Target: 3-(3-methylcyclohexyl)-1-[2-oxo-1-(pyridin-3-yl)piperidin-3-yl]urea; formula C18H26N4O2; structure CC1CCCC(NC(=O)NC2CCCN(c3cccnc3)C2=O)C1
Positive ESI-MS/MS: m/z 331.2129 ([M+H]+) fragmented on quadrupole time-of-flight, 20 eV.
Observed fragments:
+++ (> 30 %):
192.114 [C10H14N3O+] 331.214 [C18H27N4O2+]
++ (5–30 %):
164.119 [C9H14N3+] 218.094 [C11H12N3O2+]
+ (≤ 5 %):
147.093 [C9H11N2+] 174.103 [C10H12N3+]
CCS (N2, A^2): 188.6
